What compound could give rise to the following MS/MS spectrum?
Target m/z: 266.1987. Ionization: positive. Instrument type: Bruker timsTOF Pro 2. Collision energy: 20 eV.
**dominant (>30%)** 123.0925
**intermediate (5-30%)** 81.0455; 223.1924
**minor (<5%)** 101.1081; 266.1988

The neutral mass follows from [M+H]+ as 266.1987 - 1.0073 = 265.1914 Da.
Even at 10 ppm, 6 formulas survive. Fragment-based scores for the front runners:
C10H24FN5O2 +0.1 ppm, 100%
C11H28N3O2P -1.8 ppm, 7%
C13H23N5O +4.4 ppm, 100%
Result: C13H23N5O (+4.4 ppm, RDBE 5). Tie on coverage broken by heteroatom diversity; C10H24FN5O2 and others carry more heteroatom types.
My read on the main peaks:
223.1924 C12H23N4+, loss of isocyanic acid (CHNO)
123.0925 C7H11N2+, loss of C6H13N3O
81.0455 C4H5N2+, loss of C9H19N3O
Fragment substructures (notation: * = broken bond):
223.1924 *N1CCCN(Cc2cnn(C(C)C)c2)CC1
123.0925 *Cc1cnn(C(C)C)c1
81.0455 *Cc1cnn(*)c1
Taken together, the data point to C1CN(Cc2cnn(C(C)C)c2)CCCN1C(N)=O (C13H23N5O).
